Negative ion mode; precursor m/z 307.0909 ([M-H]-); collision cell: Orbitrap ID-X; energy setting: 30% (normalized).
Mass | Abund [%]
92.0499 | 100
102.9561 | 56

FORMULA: C18H16N2OS
RDBE: 12
SMILES: O=C(NCc1ccccc1-c1ccsc1)Nc1ccccc1
